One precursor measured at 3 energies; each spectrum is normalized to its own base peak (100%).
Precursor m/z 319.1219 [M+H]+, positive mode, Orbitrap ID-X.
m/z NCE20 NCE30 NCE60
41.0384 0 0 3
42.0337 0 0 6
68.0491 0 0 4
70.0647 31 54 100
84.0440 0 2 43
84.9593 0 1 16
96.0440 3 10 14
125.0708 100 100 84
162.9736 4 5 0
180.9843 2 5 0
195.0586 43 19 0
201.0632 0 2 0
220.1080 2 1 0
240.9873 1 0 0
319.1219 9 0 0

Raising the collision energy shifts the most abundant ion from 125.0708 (C6H9N2O+) to 70.0647 (C4H8N+).
Fragments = 195.0586 C9H11N2OS+; 125.0708 C6H9N2O+; 96.0440 C5H6NO+; 84.0440 C4H6NO+; 70.0647 C4H8N+
Formula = C15H18N4O2S
Smiles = Cc1cc(OC2CCN(C(=O)Nc3cccs3)C2)nc(C)n1
